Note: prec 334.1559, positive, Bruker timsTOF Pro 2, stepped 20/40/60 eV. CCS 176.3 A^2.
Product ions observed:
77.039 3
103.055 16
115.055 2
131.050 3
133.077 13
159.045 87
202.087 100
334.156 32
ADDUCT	[M+H]+
NEUTRAL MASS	333.1477
FORMULA	C20H19N3O2
GROUPS	amide; benzene ring; furan; imidazole
SMILES	Cc1c(C(=O)NCCn2c(C)nc3ccccc32)oc2ccccc12
NAME	3-methyl-N-[2-(2-methyl-1H-1,3-benzodiazol-1-yl)ethyl]-1-benzofuran-2-carboxamide
